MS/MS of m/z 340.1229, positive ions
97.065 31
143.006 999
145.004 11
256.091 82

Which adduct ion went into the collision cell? [M+H]+
Which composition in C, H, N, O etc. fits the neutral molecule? C16H19ClFN3O2
Fragment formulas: 256.091 C13H16ClFNO+; 143.006 C7H5ClF+; 97.065 C6H9O+
Which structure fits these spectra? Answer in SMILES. Cc1noc(C(NCc2ccc(F)c(Cl)c2)C2CCOCC2)n1
Instrument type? Bruker timsTOF Pro 2
Which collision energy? 40 eV
Collision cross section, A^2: 174.8
